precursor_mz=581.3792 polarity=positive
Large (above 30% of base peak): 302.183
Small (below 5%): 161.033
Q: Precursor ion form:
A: [2M+Na]+
Q: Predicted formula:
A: C15H25N3O2
Q: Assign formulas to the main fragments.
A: 302.183 C15H25N3NaO2+; 161.033 C6H6N2NaO2+
Q: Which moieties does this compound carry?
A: urea
Q: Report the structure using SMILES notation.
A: Cc1ocnc1CNC(=O)NC1CCCCC1C(C)C
Q: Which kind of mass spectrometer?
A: Bruker timsTOF Pro 2
Q: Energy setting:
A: 60 eV
Q: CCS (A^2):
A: 249.4
